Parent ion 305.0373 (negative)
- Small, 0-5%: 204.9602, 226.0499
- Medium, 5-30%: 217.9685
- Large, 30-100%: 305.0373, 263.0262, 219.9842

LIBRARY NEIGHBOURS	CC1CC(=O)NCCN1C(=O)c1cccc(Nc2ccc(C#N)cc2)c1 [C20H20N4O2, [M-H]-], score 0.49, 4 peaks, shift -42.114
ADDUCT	[M-H]-
NEUTRAL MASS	306.0441
FORMULA	C11H15ClN2O4S
PRECURSOR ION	C11H14ClN2O4S-
FRAGMENTS	263.0262 C9H12ClN2O3S-; 219.9842 C7H7ClNO3S-; 217.9685 C7H5ClNO3S-
SMILES	COc1ccc(S(=O)(=O)NCCNC(C)=O)cc1Cl
INSTRUMENT	Bruker timsTOF Pro 2
COLLISION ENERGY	20 eV
CCS	170.2
